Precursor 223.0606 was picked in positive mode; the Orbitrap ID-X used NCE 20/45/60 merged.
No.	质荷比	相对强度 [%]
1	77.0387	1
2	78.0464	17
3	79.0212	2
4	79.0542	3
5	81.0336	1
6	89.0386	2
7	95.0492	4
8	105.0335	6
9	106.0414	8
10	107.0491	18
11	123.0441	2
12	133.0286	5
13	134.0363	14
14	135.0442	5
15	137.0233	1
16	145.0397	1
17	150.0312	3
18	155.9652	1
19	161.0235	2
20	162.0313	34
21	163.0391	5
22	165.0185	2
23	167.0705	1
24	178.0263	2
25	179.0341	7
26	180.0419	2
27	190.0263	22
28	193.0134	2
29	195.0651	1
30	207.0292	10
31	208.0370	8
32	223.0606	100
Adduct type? [M+H]+. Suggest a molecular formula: C11H10O5. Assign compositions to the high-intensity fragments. 208.0370 C10H8O5+, 207.0292 C10H7O5+, 190.0263 C10H6O4+, 179.0341 C9H7O4+, 162.0313 C9H6O3+, 135.0442 C8H7O2+, 134.0363 C8H6O2+, 133.0286 C8H5O2+. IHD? 7. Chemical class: Phenylpropanoids and polyketides > Coumarins and derivatives > Hydroxycoumarins. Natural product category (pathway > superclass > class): Shikimates and Phenylpropanoids > Coumarins > Simple coumarins. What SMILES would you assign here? COc1cc2ccc(=O)oc2c(OC)c1O. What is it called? Isofraxidin. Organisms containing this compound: Eleutherococcus senticosus, Artemisia minor, Artemisia annua, Toona ciliata and 24 more.
